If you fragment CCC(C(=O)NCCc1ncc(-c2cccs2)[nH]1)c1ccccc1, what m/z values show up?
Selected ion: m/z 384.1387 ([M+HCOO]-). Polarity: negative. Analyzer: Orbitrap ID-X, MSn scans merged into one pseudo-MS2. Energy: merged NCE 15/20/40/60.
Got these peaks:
strong (>30%): 192.0593 338.1328
medium (5-30%): 162.0255 163.0332
weak (<5%): 41.9981 131.0615
